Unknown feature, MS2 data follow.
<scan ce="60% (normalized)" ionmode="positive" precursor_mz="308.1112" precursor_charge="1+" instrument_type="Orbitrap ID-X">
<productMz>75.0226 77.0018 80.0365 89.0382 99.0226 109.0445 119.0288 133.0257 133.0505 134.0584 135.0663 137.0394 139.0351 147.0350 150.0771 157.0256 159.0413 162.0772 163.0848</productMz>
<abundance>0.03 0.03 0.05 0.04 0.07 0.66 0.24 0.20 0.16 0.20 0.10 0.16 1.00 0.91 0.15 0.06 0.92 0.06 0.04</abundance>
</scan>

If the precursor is [M+H]+, then M = 308.1112 - 1.0073 = 307.1039 Da.
5 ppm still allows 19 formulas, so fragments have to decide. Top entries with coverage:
C14H12F3N5 -1.8 ppm, 96%
C13H16F3NO4 +2.5 ppm, 61%
C11H13N7O4 +3.3 ppm, 41%
C9H15F2N7OS +4.0 ppm, 57%
m/z 134.0584: C6H6N4+ (C14H12F3N5); unassigned (C13H16F3NO4).
Assigned: C14H12F3N5; ppm error -1.8; rings + double bonds 10.
The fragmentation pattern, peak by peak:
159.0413 C8H6F3+, loss of C6H7N5
139.0351 C8H5F2+, loss of C6H8FN5
133.0257 C6H4F3+, loss of C8H9N5
119.0288 C8H4F+, loss of C6H9F2N5
109.0445 C7H6F+, loss of C7H7F2N5; fluorobenzyl
Fragments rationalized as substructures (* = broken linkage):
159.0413 *CCc1ccc(F)c(F)c1F
133.0257 *c1ccc(F)c(F)c1F
Correct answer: Cn1ncc2c(NCCc3ccc(F)c(F)c3F)ncnc21 with formula C14H12F3N5
